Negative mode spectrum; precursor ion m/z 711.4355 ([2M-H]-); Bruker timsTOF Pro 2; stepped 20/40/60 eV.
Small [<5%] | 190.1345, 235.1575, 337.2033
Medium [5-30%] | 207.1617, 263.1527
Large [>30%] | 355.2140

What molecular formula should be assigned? C20H28N4O2. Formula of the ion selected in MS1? C40H55N8O4-. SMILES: CC(C)c1nc(CC2CCN(C(=O)C(O)Cc3ccccc3)CC2)n[nH]1. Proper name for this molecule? (2S)-2-hydroxy-3-phenyl-1-(4-{[5-(propan-2-yl)-1H-1,2,4-triazol-3-yl]methyl}piperidin-1-yl)propan-1-one.
